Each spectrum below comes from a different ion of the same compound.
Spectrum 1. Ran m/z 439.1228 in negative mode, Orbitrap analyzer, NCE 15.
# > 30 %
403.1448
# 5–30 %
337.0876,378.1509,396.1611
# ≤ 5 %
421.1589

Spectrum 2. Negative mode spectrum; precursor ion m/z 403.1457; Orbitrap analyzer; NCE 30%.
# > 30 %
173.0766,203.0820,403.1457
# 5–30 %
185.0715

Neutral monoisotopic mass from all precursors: 404.1534 from 439.1228 as [M+Cl]-, 404.1530 from 403.1457 as [M-H]-.
Q: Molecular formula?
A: C24H21FN2O3
Q: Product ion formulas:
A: from the [M-H]- precursor, 203.0820 C11H11N2O2-, 185.0715 C11H9N2O-, 173.0766 C12H10F-
Q: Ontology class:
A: Benzenoids > Naphthalenes
Q: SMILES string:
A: CC(C(=O)Nc1cc(C#N)ccc1CCCC(=O)O)c1ccc(F)c2ccccc12
Q: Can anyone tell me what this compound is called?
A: ONO-AE3-208
